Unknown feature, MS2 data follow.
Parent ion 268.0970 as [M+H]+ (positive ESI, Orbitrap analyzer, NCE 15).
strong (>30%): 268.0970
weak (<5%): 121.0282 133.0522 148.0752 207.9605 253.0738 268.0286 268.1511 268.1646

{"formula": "C16H13NO3", "name": "2-(2-amino-3-methoxyphenyl)-4H-1-benzopyran-4-one", "smiles": "COc1cccc(-c2cc(=O)c3ccccc3o2)c1N"}
